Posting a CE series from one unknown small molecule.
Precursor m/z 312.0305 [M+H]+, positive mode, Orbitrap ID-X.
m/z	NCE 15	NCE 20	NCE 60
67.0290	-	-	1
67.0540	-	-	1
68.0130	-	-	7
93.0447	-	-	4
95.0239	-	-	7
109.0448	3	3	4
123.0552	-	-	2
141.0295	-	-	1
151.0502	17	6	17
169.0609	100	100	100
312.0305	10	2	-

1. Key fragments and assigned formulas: 151.0502 C7H7N2O2+
2. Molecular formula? C13H11Cl2N3O2
3. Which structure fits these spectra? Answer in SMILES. O=C(Nc1ccc(Cl)cc1Cl)c1cc2n(n1)CCCO2
